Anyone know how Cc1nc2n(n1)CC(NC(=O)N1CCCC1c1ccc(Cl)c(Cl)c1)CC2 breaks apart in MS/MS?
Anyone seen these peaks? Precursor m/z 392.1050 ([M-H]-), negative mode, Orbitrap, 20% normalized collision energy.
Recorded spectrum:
masses = [41.9981, 144.9611, 177.0775, 214.0188, 392.1046]
heights = [198, 164, 1000, 261, 903]
